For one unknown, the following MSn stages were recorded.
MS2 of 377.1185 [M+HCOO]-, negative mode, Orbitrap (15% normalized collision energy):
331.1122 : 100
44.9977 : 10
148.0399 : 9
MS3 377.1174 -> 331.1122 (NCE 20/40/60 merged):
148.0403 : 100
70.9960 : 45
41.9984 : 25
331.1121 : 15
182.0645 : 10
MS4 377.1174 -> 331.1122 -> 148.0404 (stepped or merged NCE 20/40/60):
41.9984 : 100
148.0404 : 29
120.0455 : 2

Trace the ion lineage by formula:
C18H21N2O5S- -(CH2O2)-> C17H19N2O3S- -(C9H13NOS)-> C8H6NO2-
Predicted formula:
C17H20N2O3S
Propose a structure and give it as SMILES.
Cc1nc(C2CCCOC2)sc1C(=O)NCc1cccc(O)c1
